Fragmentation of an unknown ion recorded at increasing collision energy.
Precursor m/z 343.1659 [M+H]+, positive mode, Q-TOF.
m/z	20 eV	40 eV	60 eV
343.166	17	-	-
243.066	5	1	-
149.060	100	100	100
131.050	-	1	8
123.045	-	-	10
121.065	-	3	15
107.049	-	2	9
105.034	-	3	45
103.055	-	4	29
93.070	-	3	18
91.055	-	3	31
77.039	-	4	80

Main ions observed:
149.060 C9H9O2+; 121.065 C8H9O+; 105.034 C7H5O+; 103.055 C8H7+; 93.070 C7H9+; 91.055 C7H7+; 77.039 C6H5+
Which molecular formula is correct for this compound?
C19H22N2O4
Proposed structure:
O=C(c1ccoc1)N1CCC(NCc2cccc3c2OCCO3)CC1
